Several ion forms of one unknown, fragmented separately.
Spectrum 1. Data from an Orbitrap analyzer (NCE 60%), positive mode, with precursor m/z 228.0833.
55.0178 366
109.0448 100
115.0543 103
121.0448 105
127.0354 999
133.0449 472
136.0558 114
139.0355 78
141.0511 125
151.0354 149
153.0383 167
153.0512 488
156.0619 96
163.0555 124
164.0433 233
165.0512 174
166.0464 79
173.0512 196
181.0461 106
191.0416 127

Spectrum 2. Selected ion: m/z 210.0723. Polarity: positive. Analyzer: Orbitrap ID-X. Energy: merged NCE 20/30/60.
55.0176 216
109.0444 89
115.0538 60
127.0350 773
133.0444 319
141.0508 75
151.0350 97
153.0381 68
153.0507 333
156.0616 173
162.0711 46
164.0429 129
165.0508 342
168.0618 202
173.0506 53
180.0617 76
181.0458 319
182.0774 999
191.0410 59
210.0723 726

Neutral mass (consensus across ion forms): 227.0760 from 228.0833 as [M+H]+, 227.0756 from 210.0723 as [M+H-H2O]+
Question: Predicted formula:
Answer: C11H11F2NO2
Question: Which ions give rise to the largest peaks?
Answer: from the [M+H-H2O]+ precursor, 182.0774 C10H10F2N+, 165.0508 C10H7F2+, 153.0507 C9H7F2+, 133.0444 C9H6F+, 127.0350 C7H5F2+
Question: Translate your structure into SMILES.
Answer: O=C(O)C1CNCC1c1ccc(F)cc1F
Question: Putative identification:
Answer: (3S,4R)-4-(2,4-DIFLUOROPHENYL)PYRROLIDINE-3-CARBOXYLIC ACID
